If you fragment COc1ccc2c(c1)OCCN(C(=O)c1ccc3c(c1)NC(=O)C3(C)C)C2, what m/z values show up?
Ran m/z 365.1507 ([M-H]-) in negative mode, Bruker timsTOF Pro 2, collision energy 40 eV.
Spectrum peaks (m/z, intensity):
121.0294; 25 | 159.0686; 5 | 160.0764; 10 | 162.0560; 5 | 202.0876; 3 | 213.0673; 3 | 214.0752; 46 | 229.0989; 100 | 349.1202; 4 | 350.1279; 24 | 365.1521; 36.
Collision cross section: 194.1
